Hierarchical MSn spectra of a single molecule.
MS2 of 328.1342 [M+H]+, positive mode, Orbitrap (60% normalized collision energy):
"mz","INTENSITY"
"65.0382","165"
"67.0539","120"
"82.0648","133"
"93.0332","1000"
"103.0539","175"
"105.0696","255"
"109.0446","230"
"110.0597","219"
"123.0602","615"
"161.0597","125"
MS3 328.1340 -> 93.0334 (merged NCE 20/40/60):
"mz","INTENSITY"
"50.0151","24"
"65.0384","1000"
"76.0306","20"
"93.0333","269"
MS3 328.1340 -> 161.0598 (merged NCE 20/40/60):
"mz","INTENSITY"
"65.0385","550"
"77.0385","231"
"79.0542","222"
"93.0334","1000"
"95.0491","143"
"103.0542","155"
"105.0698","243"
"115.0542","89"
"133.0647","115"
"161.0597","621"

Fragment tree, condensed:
C19H19FNO3+ -(C13H14FNO2)-> C6H5O+
C19H19FNO3+ -(C9H10FNO)-> C10H9O2+
1. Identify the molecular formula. C19H18FNO3
2. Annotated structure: O=C(CCc1ccccc1F)NCC(c1ccco1)c1ccco1
